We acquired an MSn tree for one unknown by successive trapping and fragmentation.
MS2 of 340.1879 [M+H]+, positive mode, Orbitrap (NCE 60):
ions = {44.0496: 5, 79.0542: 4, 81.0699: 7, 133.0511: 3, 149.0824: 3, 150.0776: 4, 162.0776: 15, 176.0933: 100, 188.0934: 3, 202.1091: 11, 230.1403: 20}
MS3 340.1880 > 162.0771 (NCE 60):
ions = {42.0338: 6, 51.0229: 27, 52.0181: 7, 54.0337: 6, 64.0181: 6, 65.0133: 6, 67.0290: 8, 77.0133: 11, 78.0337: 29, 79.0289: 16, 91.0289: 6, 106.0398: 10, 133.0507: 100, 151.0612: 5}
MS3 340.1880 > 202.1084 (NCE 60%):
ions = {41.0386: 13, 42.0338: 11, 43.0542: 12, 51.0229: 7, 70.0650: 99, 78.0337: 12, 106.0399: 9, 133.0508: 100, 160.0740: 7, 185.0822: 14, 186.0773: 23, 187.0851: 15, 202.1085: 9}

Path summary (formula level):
C17H22N7O+ -(C10H14N2O)-> C7H8N5+
C17H22N7O+ -(C7H10N2O)-> C10H12N5+
Molecular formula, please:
C17H21N7O
Translate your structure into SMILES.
Cc1cnc(OCC2CCCN(c3ncnc4c3cnn4C)C2)nc1
